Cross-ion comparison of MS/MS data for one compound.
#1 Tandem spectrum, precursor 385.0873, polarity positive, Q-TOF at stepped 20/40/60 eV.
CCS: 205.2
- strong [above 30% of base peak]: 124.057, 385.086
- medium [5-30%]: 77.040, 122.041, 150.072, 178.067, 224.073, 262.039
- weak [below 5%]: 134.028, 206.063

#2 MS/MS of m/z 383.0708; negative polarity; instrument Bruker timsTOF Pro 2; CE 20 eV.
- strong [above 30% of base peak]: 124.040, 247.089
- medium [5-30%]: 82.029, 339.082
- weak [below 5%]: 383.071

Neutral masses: 384.0800 from 385.0873 as [M+H]+; 384.0781 from 383.0708 as [M-H]-.
1. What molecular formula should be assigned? C16H17FN2O6S
2. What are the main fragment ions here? from the [M-H]- precursor, 339.082 C15H16FN2O4S-; 247.089 C13H12FN2O2-; 124.040 C6H6NO2-; 82.029 C4H4NO-
3. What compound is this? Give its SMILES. O=C(O)C1CS(=O)(=O)CCN1C(=O)C1CC(=O)N(c2ccccc2F)C1
